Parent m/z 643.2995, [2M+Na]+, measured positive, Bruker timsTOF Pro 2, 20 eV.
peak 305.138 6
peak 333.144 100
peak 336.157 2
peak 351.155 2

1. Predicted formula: C16H18N6O
2. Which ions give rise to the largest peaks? 333.144 C16H18N6NaO+
3. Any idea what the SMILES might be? c1ccc(-c2nnn(Cc3noc(C4CCCCC4)n3)n2)cc1
